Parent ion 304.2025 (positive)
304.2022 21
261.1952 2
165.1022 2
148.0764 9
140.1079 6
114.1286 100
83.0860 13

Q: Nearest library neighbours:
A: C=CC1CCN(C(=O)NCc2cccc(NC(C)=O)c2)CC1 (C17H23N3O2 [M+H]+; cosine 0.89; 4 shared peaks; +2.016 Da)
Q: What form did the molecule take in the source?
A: [M+H]+
Q: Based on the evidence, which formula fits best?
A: C17H25N3O2
Q: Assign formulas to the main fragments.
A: 148.0764 C9H10NO+; 140.1079 C8H14NO+; 114.1286 C7H16N+; 83.0860 C6H11+
Q: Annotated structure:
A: c1(CNC(=O)N(C)CC2CCCC2)cccc(NC(C)=O)c1
Q: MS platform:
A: Bruker timsTOF Pro 2
Q: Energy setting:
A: 20 eV
Q: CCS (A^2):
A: 170.8
